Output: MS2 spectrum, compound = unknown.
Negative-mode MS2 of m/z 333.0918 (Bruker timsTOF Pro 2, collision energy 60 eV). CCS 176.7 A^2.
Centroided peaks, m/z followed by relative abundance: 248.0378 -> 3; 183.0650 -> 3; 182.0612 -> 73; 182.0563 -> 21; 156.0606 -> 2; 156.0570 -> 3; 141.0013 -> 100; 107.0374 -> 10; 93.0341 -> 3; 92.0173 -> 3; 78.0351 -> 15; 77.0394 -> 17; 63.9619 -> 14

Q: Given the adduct [M-H]-, what is the neutral mass? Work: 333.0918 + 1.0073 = 334.0991 Da.
Searched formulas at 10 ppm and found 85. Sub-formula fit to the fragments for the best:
C9H18N8O2S2 -1.0 ppm, 99%
C16H18N2O4S +1.0 ppm, 100%
C11H19ClN6O2S +3.6 ppm, 99%
C10H19N6O3PS +4.1 ppm, 100%
C16H18N2O4S and C10H19N6O3PS explain the fragments about equally well. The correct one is C16H18N2O4S (+1.0 ppm, RDBE 9).
Observed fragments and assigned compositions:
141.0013 C6H5O2S-, loss of C10H12N2O2
107.0374 C6H5NO-, loss of C10H12NO3S
78.0351 C5H4N-, loss of C11H13NO4S
77.0394 C6H5-, loss of C10H12N2O4S
63.9619 O2S-, loss of C16H17N2O2
Annotation: CCNC(=O)COc1cccc(NS(=O)(=O)c2ccccc2)c1, C16H18N2O4S
